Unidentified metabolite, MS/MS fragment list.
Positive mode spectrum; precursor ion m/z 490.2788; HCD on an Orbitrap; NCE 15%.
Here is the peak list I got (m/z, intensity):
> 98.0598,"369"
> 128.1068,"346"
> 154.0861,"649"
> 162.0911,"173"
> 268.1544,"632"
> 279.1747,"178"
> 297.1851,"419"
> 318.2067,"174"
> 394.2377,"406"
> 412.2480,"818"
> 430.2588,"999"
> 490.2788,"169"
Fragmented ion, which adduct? [M+H-H2O]+
Neutral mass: 507.2832
Write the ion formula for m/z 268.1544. C14H22NO4+
Give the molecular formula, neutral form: C27H41NO8
Structure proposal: CC(=O)OC(C)C=CC(=O)NC1CC(C)C(CC=C(C)C=CC2OC(C)(O)CC3(CO3)C2O)OC1C
